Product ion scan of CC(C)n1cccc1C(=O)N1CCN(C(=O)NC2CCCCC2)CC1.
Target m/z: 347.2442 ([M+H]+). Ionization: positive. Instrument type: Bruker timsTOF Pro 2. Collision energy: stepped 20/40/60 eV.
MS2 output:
| m/z | rel. int. | ion |
|---|---|---|
| 94.030 | 432 | C5H4NO+ |
| 136.077 | 999 | C8H10NO+ |
| 222.161 | 195 | C12H20N3O+ |
